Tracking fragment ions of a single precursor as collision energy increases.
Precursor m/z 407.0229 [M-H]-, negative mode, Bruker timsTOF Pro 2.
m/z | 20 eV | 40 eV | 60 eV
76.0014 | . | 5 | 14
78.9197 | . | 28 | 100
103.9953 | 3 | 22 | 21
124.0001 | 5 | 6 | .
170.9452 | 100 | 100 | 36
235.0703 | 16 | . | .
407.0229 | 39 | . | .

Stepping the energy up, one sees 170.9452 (C6H4BrO-) lose its lead to 78.9197 (Br-).
{"fragments": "235.0703 C9H10F3N2O2-, 170.9452 C6H4BrO-, 103.9953 C3F2NO-, 78.9197 Br-, 76.0014 C2F2N-", "formula": "C15H16BrF3N2O3", "smiles": "O=C(NCC(F)(F)F)C(=O)N1CCC(Oc2cccc(Br)c2)CC1"}
